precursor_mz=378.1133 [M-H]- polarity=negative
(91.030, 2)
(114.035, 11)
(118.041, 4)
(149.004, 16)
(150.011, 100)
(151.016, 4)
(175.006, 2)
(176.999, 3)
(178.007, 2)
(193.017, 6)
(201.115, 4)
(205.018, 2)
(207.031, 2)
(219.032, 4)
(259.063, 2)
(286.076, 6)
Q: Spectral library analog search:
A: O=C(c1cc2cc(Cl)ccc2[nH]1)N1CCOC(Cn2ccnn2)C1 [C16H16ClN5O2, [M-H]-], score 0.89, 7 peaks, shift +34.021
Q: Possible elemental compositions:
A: C20H18ClN5O (+1.6 ppm), C11H19F2N9S2 (+8.7 ppm), C20H17N3O5 (+9.9 ppm); 122 CHNOPSFCl formulas within 10 ppm
Q: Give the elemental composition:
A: C20H18ClN5O
Q: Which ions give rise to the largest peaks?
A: 201.115 C11H13N4-; 193.017 C9H6ClN2O-; 150.011 C8H5ClN-; 149.004 C8H4ClN-; 118.041 C6H4N3-; 114.035 C8H4N-
Q: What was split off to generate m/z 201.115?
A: C9H4ClNO
Q: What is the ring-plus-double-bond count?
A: 14
Q: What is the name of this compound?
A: 5-chloro-2-(4-{[1,2,4]triazolo[4,3-a]pyridin-3-yl}piperidine-1-carbonyl)-1H-indole
Q: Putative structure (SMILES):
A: O=C(c1cc2cc(Cl)ccc2[nH]1)N1CCC(c2nnc3ccccn23)CC1
Q: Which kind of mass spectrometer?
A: Bruker timsTOF Pro 2
Q: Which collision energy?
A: 60 eV
Q: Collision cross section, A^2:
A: 191.0
